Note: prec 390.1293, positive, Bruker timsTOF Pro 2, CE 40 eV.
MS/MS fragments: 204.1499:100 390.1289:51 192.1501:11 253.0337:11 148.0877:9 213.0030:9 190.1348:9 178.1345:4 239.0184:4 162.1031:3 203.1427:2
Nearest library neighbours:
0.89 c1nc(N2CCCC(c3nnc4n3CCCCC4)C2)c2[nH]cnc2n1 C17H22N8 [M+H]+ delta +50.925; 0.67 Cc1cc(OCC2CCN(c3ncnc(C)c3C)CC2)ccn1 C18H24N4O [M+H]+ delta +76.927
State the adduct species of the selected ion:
[M+H]+
Identify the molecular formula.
C18H24BrN5
Fragment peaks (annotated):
253.0337 C11H14BrN2+, 239.0184 C10H12BrN2+, 213.0030 C8H10BrN2+, 204.1499 C12H18N3+, 192.1501 C11H18N3+, 190.1348 C11H16N3+, 178.1345 C10H16N3+, 148.0877 C8H10N3+
What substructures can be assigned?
pyridine; piperidine; aryl bromide
Compound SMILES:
C1C(c2nnc3n2CCCCC3)CCCN1c1ncc(Br)cc1C
